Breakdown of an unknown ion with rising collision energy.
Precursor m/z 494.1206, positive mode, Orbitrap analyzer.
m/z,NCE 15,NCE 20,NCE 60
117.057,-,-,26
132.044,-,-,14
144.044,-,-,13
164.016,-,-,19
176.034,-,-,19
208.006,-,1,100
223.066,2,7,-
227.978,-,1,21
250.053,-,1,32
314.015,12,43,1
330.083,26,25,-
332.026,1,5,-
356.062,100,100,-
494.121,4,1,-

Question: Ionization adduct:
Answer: [M+H]+
Question: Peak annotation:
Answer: 356.062 C15H18NO5S2+; 330.083 C14H20NO4S2+; 314.015 C12H12NO5S2+; 250.053 C12H12NO3S+; 132.044 C8H6NO+
Question: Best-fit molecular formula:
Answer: C22H24FN3O5S2
Question: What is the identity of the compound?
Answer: N'-(3-fluorobenzylidene)-1,2-bis(propylsulfonyl)-3-indolizinecarbohydrazide
Question: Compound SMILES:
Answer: CCCS(=O)(=O)c1c(S(=O)(=O)CCC)c2ccccn2c1C(=O)NN=Cc1cccc(F)c1
